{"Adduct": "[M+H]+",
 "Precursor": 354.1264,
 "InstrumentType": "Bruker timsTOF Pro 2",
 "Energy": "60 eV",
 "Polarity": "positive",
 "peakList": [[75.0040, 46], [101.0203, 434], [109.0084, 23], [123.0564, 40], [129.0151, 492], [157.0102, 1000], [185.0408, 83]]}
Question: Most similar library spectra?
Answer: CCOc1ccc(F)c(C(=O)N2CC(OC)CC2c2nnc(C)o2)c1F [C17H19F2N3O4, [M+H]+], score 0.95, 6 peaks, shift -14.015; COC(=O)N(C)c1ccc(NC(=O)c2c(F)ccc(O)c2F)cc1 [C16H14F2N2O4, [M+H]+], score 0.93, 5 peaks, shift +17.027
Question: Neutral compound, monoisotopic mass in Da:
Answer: 353.1187
Question: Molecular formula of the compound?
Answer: C16H17F2N3O4
Question: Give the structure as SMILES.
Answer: CCOc1ccc(F)c(C(=O)N2CC(O)CC2c2nc(C)no2)c1F
